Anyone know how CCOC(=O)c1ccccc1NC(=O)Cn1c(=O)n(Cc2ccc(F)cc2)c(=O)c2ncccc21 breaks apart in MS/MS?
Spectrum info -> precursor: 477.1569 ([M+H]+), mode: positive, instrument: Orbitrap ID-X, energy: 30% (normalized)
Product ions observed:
strong (>30%): 109.044 284.083 312.078
medium (5-30%): 107.060 477.156
weak (<5%): 151.050 204.040 431.115
